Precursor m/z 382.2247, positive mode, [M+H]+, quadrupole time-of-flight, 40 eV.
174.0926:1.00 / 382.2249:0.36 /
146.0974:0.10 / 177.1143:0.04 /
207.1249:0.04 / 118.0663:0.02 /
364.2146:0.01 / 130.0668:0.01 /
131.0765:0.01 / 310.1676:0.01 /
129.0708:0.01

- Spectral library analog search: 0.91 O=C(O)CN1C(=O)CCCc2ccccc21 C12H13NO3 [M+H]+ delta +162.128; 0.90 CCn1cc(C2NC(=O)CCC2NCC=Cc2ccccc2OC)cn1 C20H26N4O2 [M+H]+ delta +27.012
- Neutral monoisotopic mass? 381.2165
- Possible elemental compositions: C12H29FN9O2P (+2.2 ppm), C21H27N5O2 (+2.5 ppm), C14H32N5O5P (+8.7 ppm); 35 CHNOPSFCl formulas within 10 ppm
- Write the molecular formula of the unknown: C21H27N5O2
- Exercise: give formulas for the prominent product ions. 177.1143 C9H13N4+; 174.0926 C11H12NO+; 146.0974 C10H12N+
- SMILES: O=C1CCCN1c1cccc(CNc2cc(N3CCCC(CO)C3)ncn2)c1
